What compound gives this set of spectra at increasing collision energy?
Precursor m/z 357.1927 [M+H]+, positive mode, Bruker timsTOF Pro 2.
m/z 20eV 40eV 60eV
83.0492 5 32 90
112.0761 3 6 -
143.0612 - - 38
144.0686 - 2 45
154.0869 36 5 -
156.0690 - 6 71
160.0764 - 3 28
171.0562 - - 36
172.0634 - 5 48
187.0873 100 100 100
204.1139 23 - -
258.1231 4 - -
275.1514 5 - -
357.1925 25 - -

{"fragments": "204.1139 C11H14N3O+; 187.0873 C11H11N2O+; 172.0634 C10H8N2O+; 171.0562 C10H7N2O+; 156.0690 C10H8N2+; 154.0869 C8H12NO2+; 144.0686 C9H8N2+; 143.0612 C9H7N2+", "formula": "C19H24N4O3", "smiles": "COc1ccc(-n2ccc(CNC(=O)CCNC(=O)C3CC3C)n2)cc1"}
